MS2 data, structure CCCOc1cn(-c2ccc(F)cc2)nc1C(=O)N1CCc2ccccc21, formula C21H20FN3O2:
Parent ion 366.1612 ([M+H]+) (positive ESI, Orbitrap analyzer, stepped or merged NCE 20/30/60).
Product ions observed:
70.0647;3,
80.0491;4,
122.0397;32,
124.0554;2,
174.0713;4,
177.0459;3 "C9H6FN2O+",
192.0818;2,
205.0409;27 "C10H6FN2O2+",
219.0930;12 "C12H12FN2O+",
223.0515;4,
229.0774;5 "C13H10FN2O+",
247.0879;100 "C13H12FN2O2+",
366.1610;30 "C21H21FN3O2+"
